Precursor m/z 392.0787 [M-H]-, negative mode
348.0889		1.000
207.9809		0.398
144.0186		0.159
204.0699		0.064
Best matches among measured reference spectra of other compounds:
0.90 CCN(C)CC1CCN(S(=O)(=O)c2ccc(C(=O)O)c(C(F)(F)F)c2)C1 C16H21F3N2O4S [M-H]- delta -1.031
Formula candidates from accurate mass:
C16H18F3NO5S (+0.5 ppm), C15H16FN7OS2 (+4.6 ppm), C10H18ClF6N3O4 (-7.7 ppm); 168 CHNOPSFCl formulas within 10 ppm
Which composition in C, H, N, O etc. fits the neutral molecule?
C16H18F3NO5S
Which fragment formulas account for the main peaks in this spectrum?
348.0889 C15H17F3NO3S-; 207.9809 C7H3F3O2S-; 144.0186 C7H3F3-
Q: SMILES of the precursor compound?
O=C(O)c1ccc(S(=O)(=O)N2CCC3(CCOCC3)C2)cc1C(F)(F)F
Instrument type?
Bruker timsTOF Pro 2
Collision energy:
40 eV
Collision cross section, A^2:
183.0
